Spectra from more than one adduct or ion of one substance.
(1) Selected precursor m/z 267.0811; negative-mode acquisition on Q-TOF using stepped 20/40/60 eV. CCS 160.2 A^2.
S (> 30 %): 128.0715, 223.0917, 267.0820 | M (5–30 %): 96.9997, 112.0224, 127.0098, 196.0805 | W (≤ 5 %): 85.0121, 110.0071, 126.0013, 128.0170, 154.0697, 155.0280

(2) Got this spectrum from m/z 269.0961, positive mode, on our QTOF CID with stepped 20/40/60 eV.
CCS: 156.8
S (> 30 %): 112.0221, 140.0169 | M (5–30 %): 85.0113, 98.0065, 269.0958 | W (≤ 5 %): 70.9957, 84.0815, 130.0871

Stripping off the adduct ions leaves 268.0884 from 267.0811 as [M-H]-, 268.0888 from 269.0961 as [M+H]+.
1. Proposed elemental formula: C12H16N2O3S
2. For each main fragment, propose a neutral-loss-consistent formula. from the [M+H]+ precursor, 140.0169 C6H6NOS+; 112.0221 C5H6NS+; 98.0065 C4H4NS+
3. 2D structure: C(=O)(CCc1cscn1)N1CCCC(C(=O)O)C1
